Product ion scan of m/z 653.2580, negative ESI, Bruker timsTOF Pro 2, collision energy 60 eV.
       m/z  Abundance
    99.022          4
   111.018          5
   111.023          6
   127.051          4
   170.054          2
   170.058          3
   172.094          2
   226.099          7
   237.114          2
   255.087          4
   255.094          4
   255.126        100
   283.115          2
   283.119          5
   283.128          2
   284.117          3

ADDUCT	[2M-H]-
FORMULA	C16H17N5O3
PRECURSOR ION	C32H33N10O6-
FRAGMENTS	255.126 C14H15N4O-, 226.099 C13H12N3O-, 127.051 C5H7N2O2-, 99.022 C3H3N2O2-
RDBE	11
SMILES	O=C(CCC1NC(=O)NC1=O)NCc1ccc(-c2ccn[nH]2)cc1
